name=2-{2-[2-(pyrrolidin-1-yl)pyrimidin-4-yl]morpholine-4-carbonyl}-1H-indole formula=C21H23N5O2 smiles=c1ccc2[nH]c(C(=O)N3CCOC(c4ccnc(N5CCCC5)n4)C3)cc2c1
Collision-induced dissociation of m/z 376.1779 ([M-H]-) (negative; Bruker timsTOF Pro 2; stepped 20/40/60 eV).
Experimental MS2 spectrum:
strong (>30%): 116.0510 185.0730 190.0981
medium (5-30%): 141.0450 155.0624 376.1786
